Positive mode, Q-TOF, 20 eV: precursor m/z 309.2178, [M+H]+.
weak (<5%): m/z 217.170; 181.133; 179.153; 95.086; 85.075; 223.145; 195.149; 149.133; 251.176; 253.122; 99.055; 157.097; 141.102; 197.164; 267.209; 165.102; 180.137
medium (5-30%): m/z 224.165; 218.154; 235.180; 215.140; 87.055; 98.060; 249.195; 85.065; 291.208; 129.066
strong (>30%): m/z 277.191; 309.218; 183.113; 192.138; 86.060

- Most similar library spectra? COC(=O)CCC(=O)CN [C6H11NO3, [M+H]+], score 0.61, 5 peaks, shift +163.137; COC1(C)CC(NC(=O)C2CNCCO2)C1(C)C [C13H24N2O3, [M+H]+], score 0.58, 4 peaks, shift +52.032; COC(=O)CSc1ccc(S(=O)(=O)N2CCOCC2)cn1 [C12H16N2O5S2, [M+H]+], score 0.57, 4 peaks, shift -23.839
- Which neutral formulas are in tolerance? C17H28N2O3 (+1.7 ppm), C15H30F2N2S (+2.4 ppm), C12H29ClN6O (+4.5 ppm), C15H25FN6 (-6.3 ppm), C14H32N2O3S (-9.2 ppm); 14 CHNOPSFCl formulas within 10 ppm
- What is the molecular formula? C17H28N2O3
- Which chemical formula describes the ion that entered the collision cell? C17H29N2O3+
- What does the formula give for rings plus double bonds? 5
- What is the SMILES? COC(C(=O)N1CCN(C(C)=O)C2(CCCCC2)C1)C1CC1
